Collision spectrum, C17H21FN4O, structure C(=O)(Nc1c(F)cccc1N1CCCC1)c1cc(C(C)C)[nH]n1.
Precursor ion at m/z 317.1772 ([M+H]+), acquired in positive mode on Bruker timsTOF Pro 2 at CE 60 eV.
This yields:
137.071 999 C7H9N2O+
122.048 284 C6H6N2O+
94.053 180 C5H6N2+
123.092 62
108.068 51 C6H8N2+
139.067 38 C7H8FN2+
179.098 34 C10H12FN2+
79.054 29
150.059 26 C8H7FN2+
67.042 22
